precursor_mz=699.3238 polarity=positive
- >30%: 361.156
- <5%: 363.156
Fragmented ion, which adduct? [2M+Na]+. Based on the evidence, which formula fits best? C17H26N2O3S. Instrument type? Bruker timsTOF Pro 2. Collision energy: 20 eV. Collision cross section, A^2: 265.5.
